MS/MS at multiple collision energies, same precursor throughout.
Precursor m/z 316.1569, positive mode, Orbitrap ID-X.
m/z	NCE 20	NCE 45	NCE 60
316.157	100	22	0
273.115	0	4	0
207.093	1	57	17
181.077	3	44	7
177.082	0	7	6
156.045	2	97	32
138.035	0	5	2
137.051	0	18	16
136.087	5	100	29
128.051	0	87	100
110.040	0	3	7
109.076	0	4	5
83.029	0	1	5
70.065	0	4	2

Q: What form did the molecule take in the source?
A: [M+H]+
Q: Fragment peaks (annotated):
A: 207.093 C11H12FN2O+, 181.077 C9H10FN2O+, 137.051 C7H6FN2+, 136.087 C7H10N3+
Q: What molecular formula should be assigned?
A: C16H18FN5O
Q: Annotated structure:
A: Cc1cnc(C(=O)N2CCN(c3ncncc3C)CC2)c(F)c1
